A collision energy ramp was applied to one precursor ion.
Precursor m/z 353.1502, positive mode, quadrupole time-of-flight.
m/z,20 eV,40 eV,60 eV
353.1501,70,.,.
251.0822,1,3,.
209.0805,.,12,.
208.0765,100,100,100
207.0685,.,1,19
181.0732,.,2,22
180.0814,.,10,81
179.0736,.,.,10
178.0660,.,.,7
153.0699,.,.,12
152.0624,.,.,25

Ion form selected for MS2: [M+H]+. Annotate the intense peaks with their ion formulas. 208.0765 C14H10NO+, 207.0685 C14H9NO+, 180.0814 C13H10N+, 179.0736 C13H9N+. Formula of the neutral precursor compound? C20H20N2O4. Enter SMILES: O=C(CC1OCCCO1)NC(c1cccnc1)c1cc2ccccc2o1.
